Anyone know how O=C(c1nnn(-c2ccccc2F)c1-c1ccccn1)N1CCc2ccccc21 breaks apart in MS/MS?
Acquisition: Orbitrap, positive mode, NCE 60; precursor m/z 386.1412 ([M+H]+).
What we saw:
5-30%: 90.034; 91.054; 96.044; 110.060; 118.065; 128.049; 146.060; 184.056; 185.064; 191.061; 199.067; 212.075; 213.083; 239.062. 30-100%: 210.059; 211.067.
